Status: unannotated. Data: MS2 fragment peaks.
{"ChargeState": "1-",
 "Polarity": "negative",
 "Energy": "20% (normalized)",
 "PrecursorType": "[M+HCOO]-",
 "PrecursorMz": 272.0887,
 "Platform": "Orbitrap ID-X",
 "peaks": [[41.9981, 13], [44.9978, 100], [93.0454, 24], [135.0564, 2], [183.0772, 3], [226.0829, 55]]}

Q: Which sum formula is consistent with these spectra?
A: C9H13N3O4
Q: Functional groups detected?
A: alcohol; aniline nitrogen; pyrimidine
Q: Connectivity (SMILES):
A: Nc1ccn(C2CC(O)C(CO)O2)c(=O)n1
